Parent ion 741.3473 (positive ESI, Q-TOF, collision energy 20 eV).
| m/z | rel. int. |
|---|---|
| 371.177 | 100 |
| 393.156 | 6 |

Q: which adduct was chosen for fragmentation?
[2M+H]+
What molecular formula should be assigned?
C21H23FN2O3
